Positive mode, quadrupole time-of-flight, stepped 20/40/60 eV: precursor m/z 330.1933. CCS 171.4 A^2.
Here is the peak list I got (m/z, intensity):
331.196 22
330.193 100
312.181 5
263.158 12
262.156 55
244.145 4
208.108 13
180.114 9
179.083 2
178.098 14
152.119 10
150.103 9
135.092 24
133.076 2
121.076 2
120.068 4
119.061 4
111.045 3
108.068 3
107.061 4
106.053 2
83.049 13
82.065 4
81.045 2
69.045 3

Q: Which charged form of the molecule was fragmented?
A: [M+H]+
Q: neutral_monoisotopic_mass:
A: 329.1852
Q: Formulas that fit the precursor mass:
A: C17H23N5O2 (+2.6 ppm), C14H27ClF3N3 (+4.4 ppm), C14H24F5N3 (-9.2 ppm), C11H28ClN5O4 (+9.2 ppm); 26 CHNOPSFCl formulas within 10 ppm
Q: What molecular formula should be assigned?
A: C17H23N5O2
Q: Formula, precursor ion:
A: C17H24N5O2+
Q: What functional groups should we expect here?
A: amide; piperidine; imidazole
Q: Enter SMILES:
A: O=C(C1OCCC1Cn1ccnc1)N1CCC(c2ncc[nH]2)CC1
